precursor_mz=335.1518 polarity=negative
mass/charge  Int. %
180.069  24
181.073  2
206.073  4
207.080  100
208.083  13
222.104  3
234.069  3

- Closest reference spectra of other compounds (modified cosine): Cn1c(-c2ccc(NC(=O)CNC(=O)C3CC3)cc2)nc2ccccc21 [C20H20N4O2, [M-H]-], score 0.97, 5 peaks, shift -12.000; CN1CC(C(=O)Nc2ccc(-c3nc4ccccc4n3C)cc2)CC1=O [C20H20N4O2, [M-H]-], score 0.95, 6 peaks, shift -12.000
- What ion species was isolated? [M-H]-
- So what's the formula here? C19H20N4O2
- Composition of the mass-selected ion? C19H19N4O2-
- Which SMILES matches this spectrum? CCC(=O)NCC(=O)Nc1ccc(-c2nc3ccccc3n2C)cc1
- Which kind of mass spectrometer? Bruker timsTOF Pro 2
- CE: 60 eV
- CCS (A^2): 193.9
